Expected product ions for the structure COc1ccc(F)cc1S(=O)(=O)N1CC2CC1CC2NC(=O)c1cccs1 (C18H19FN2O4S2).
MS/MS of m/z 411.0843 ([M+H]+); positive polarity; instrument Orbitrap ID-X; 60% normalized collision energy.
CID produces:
30-100%: m/z 110.990 [C5H3OS+]
5-30%: m/z 97.044 [C6H6F+]	207.012
0-5%: m/z 69.057 [C4H7N+]	79.054 [C6H7+]	128.016 [C5H6NOS+]	141.034	189.002 [C7H6FO3S+]
